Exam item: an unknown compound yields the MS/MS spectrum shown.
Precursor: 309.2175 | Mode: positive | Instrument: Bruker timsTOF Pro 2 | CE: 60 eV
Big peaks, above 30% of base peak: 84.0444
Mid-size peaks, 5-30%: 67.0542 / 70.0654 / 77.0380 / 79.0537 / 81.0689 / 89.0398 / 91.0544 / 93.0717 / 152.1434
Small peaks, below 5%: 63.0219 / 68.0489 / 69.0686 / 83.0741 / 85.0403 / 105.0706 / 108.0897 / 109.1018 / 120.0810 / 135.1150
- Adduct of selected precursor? [M+H]+
- Monoisotopic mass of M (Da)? 308.2100
- Calculated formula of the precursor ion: C17H29N2O3+
- Assign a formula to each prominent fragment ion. 152.1434 C10H18N+; 91.0544 C7H7+; 84.0444 C4H6NO+; 79.0537 C6H7+; 77.0380 C6H5+
- m/z 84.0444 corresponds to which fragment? C4H6NO+
- Neutral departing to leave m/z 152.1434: C7H11NO3
- Signature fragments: 70.0654 = pyrrolinium (proline/pyrrolidine immonium)
- Formula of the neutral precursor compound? C17H28N2O3
- Degree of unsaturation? 5
- Which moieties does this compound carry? amide, lactam, alcohol, pyrrolidine
- Identified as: 5-{1-[2-(2-hydroxycyclohexyl)pyrrolidin-1-yl]-1-oxopropan-2-yl}pyrrolidin-2-one
- What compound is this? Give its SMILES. CC(C(=O)N1CCCC1C1CCCCC1O)C1CCC(=O)N1
